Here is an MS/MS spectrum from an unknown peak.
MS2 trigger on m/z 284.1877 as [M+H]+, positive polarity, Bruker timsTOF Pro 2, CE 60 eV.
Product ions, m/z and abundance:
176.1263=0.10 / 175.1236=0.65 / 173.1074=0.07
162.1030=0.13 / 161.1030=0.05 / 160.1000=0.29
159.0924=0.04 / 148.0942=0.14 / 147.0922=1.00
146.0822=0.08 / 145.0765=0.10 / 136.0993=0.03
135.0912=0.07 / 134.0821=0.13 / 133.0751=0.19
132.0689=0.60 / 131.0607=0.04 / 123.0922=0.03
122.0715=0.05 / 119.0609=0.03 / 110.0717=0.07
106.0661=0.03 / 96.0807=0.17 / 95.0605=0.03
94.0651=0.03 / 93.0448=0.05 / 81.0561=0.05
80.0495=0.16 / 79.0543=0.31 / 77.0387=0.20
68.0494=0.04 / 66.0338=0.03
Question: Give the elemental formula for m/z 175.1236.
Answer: C11H15N2+
Question: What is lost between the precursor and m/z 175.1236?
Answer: C5H7N3
Question: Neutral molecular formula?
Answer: C16H21N5
Question: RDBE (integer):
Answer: 9
Question: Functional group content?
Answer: aniline nitrogen; pyrrolidine; imidazole; pyrimidine
Question: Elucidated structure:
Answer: N1(c2cc(C)ncn2)CCCC1c1nc2c([nH]1)CCCC2
